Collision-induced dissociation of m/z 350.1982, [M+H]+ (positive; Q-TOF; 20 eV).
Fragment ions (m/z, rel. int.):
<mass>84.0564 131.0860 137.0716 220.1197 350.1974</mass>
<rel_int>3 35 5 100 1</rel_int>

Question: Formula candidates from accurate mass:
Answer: C12H25ClFN9 (+1.1 ppm), C20H23N5O (+1.9 ppm), C18H33Cl2NO (-8.6 ppm); 29 CHNOPSFCl formulas within 10 ppm
Question: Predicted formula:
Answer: C20H23N5O
Question: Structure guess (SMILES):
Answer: Cn1nccc1CCC(=O)Nc1ccnn1C1CCCc2ccccc21
Question: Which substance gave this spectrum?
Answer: 3-(1-methyl-1H-pyrazol-5-yl)-N-[1-(1,2,3,4-tetrahydronaphthalen-1-yl)-1H-pyrazol-5-yl]propanamide
